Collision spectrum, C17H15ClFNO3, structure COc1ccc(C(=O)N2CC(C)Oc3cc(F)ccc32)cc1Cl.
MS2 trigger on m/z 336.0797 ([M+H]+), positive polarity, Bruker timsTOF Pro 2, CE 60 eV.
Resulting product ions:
{74.0159, 4},{75.0236, 13},{77.0393, 74},{97.9925, 5},{111.0001, 85} (C6H4Cl+),{113.0159, 16},{125.9871, 100} (C6H3ClO+),{138.0359, 3} (C7H5FNO+),{139.0062, 7},{141.0108, 37},{151.0435, 2} (C8H6FNO+),{169.0062, 87}
CCS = 175.3
